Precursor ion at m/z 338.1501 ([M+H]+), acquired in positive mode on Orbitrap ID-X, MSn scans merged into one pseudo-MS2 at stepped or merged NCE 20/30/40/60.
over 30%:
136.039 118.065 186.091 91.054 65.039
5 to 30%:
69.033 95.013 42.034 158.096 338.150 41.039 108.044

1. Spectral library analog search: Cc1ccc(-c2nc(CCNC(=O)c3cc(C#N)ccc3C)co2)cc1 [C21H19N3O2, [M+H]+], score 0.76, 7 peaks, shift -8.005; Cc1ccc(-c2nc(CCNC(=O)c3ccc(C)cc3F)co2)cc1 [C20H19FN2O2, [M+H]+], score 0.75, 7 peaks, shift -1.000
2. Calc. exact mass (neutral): 337.1426
3. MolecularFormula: C19H19N3O3
4. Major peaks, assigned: 186.091 C12H12NO+, 136.039 C7H6NO2+, 118.065 C8H8N+, 91.054 C7H7+, 42.034 C2H4N+
5. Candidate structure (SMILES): Cc1ccc(-c2nc(CCNC(=O)c3ccc(=O)n(C)c3)co2)cc1
